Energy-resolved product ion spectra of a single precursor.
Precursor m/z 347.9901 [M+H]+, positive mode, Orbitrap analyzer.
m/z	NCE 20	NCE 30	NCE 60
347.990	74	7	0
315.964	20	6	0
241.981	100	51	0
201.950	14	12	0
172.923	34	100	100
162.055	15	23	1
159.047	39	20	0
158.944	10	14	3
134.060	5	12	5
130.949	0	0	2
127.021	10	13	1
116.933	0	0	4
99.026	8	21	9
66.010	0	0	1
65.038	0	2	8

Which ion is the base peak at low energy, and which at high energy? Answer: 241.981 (C9H9BrNO2+) and 172.923 (C5H2BrO2+), respectively.
FRAGMENTS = 315.964 C11H11BrNO3S+; 241.981 C9H9BrNO2+; 201.950 C6H5BrNO2+; 172.923 C5H2BrO2+; 162.055 C9H8NO2+; 159.047 C7H11O2S+; 134.060 C8H8NO+; 127.021 C6H7OS+
FORMULA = C12H14BrNO4S
SMILES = C1C(SCC(=O)OC)CCN1C(=O)c1ccc(Br)o1
